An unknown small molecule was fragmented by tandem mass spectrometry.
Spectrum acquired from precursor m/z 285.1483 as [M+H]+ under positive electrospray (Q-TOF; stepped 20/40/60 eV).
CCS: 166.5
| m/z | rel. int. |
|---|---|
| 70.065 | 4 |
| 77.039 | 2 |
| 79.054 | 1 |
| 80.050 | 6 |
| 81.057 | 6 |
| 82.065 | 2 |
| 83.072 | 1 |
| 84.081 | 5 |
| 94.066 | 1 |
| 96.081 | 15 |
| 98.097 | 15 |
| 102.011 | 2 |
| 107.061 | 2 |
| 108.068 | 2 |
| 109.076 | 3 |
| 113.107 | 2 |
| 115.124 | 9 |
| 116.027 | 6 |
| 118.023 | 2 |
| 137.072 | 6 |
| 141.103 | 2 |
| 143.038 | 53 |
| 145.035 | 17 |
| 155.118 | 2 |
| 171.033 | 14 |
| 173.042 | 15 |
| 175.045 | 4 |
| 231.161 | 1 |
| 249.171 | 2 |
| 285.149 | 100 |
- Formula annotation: C13H21ClN4O
- SMILES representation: c1(Cl)c(C)nn(CC(=O)NCC2CCN(C)C2)c1C
